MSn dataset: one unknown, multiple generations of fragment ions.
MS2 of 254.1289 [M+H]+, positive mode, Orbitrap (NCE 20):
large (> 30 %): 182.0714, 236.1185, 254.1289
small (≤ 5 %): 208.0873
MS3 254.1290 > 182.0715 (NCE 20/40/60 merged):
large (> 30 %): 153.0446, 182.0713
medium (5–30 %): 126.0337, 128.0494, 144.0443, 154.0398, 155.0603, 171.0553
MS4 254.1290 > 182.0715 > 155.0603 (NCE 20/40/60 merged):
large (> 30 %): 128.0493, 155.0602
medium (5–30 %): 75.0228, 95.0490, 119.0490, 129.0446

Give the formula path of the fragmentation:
C15H16N3O+ -(C4H8O)-> C11H8N3+ -(CHN)-> C10H7N2+
Question: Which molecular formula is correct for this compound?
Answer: C15H15N3O
Question: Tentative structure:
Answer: N#Cc1cc2ccccc2nc1N1CCC(O)CC1
